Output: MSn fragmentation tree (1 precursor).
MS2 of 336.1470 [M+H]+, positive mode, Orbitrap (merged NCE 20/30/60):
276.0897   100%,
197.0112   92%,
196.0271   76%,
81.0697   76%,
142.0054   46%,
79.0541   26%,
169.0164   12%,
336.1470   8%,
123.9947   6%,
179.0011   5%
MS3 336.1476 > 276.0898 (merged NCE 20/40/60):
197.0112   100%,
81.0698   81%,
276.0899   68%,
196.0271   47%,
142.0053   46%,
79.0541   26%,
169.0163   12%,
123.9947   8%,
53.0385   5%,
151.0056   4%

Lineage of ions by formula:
C17H23ClN3O2+ -(C3H8O)-> C14H15ClN3O+
Question: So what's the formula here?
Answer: C17H22ClN3O2
Question: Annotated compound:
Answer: 7-chloro-N-[4-(propan-2-yloxy)cyclohexyl]imidazo[1,5-a]pyridine-3-carboxamide
Question: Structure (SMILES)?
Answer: CC(C)OC1CCC(NC(=O)c2ncc3cc(Cl)ccn23)CC1
